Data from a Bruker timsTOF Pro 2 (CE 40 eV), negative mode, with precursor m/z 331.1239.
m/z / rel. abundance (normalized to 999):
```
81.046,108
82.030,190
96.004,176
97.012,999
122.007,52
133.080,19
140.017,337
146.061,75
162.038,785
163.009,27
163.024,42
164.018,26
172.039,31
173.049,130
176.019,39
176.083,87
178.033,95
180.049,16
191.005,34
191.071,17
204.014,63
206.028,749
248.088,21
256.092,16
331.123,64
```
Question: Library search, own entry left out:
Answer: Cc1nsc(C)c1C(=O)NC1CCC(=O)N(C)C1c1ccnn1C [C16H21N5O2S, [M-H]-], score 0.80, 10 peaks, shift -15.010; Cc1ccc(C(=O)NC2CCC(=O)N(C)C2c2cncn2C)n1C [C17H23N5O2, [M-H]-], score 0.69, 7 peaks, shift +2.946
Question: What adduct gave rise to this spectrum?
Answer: [M-H]-
Question: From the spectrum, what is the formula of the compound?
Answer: C16H20N4O2S
Question: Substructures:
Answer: amide; lactam; thiophene; pyrazole
Question: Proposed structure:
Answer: Cc1sccc1C(=O)NC1CCC(=O)N(C)C1c1ccnn1C
